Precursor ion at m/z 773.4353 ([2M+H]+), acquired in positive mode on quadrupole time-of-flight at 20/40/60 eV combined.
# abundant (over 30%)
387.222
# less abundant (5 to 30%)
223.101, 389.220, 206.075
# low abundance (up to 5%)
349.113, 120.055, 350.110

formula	C21H30N4OS
smiles	CSCCC(NC(=O)C1CCC2CCCCC2C1)c1nnc2ccccn12
